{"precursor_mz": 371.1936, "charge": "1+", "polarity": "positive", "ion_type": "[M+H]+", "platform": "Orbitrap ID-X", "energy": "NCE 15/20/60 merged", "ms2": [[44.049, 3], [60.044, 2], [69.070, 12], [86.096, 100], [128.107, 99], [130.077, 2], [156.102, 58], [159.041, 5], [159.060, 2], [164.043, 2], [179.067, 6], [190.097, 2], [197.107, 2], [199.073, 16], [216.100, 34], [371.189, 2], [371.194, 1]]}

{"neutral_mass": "370.1868", "precursor_ion": "C19H26F3N2O2+", "formula": "C19H25F3N2O2", "smiles": "CCC(C)C(NC(C)=O)C(=O)NC1CC(c2ccc(C(F)(F)F)cc2)C1"}
